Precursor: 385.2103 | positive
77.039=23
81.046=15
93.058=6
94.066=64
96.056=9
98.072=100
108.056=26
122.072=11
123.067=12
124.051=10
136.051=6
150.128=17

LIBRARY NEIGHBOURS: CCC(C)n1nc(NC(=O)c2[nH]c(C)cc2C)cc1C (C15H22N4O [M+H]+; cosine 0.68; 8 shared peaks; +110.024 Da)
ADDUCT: [M+H]+
FORMULA: C18H24N8O2
FRAGMENTS: 124.051 C5H6N3O+, 122.072 C6H8N3+, 108.056 C5H6N3+, 98.072 C4H8N3+, 81.046 C4H5N2+
GROUPS: amide; pyrazole
SMILES: CC(C)Cn1nnc2c1CC(c1nc(CC(=O)Nc3ccn(C)n3)no1)CC2
INSTRUMENT: Bruker timsTOF Pro 2
COLLISION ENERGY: 60 eV
CCS: 185.5
